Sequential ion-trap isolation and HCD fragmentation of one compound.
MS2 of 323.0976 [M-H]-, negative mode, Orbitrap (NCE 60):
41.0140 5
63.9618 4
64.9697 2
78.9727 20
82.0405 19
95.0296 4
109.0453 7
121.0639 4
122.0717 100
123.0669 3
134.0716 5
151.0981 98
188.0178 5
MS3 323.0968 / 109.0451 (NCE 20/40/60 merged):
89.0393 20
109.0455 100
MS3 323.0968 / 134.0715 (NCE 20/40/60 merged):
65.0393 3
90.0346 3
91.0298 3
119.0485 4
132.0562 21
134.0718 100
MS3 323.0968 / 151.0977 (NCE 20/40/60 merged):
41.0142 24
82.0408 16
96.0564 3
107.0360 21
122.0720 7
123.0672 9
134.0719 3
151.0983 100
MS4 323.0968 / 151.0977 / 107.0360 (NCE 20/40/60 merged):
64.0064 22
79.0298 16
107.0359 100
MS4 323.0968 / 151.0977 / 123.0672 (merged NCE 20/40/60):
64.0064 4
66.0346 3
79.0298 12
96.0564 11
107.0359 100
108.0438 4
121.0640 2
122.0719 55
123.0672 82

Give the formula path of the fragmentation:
C14H16FN4O2S-, minus C7H10N4O2S gives C7H6F-
C14H16FN4O2S-, minus C7H8FNO2S gives C7H8N3-
{"formula": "C14H17FN4O2S", "smiles": "Cc1nc(C2CCCN2S(=O)(=O)Cc2cccc(F)c2)n[nH]1", "name": "3-{1-[(3-FLUOROPHENYL)METHANESULFONYL]PYRROLIDIN-2-YL}-5-METHYL-4H-1,2,4-TRIAZOLE"}
